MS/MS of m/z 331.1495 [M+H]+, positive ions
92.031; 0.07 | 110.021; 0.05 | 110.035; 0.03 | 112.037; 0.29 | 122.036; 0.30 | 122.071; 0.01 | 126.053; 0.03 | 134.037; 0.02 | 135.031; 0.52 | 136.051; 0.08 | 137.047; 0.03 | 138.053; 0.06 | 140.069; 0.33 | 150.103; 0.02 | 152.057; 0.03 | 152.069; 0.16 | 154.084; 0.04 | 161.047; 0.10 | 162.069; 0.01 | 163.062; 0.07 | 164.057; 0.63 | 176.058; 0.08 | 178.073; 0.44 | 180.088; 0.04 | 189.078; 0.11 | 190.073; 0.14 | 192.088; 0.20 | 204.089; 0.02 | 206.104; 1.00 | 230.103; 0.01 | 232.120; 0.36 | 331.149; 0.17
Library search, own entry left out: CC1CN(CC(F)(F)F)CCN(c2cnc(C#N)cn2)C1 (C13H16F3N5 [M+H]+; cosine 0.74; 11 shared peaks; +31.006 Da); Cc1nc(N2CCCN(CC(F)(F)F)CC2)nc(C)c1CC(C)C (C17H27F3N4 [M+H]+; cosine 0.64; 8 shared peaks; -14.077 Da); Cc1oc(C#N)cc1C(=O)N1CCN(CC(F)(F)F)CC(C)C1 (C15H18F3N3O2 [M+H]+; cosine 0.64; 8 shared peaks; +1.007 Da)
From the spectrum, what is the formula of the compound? C13H17F3N6O
Annotated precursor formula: C13H18F3N6O+
What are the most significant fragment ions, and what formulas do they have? 232.120 C11H14N5O+; 206.104 C9H12N5O+; 192.088 C8H10N5O+; 178.073 C7H8N5O+; 164.057 C6H6N5O+; 140.069 C5H9F3N+; 135.031 C5H3N4O+; 112.037 C3H5F3N+
To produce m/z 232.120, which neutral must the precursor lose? C2H4F3N
Predicted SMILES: c12[nH]ncc1c(=O)nc(N1CCN(CC(F)(F)F)CC(C)C1)[nH]2
Identified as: 6-[6-methyl-4-(2,2,2-trifluoroethyl)-1,4-diazepan-1-yl]-1H,4H,7H-pyrazolo[3,4-d]pyrimidin-4-one
MS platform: Bruker timsTOF Pro 2
Collision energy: 40 eV
Collision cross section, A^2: 167.8
